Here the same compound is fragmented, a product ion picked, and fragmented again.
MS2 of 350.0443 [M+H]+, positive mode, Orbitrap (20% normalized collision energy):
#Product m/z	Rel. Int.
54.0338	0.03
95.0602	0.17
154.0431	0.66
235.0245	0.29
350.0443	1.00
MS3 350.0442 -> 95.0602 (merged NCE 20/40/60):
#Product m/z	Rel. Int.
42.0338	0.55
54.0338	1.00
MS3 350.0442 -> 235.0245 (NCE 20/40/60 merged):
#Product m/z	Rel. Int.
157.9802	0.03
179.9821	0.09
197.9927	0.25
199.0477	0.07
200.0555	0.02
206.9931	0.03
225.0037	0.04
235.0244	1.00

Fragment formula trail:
C12H12ClF3N5S+ -(C3H5N3S)-> C9H7ClF3N2+
Based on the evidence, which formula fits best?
C12H11ClF3N5S
Putative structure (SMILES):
Cc1nnc(N2CC(Nc3ncc(C(F)(F)F)cc3Cl)C2)s1
